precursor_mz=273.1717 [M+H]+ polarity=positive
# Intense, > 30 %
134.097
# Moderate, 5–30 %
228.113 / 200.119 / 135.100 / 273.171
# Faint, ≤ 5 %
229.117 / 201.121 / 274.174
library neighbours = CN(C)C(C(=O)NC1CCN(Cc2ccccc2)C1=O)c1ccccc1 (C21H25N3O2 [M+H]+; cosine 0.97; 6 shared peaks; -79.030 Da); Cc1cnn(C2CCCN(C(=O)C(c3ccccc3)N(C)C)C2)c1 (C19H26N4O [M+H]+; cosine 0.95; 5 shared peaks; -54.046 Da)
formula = C15H20N4O
precursor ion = C15H21N4O+
neutral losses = C2H7N (dimethylamine or ethylamine) to 228.113
smiles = Cc1cc(NC(=O)C(c2ccccc2)N(C)C)n(C)n1
instrument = Bruker timsTOF Pro 2
collision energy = 20 eV
ccs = 162.2
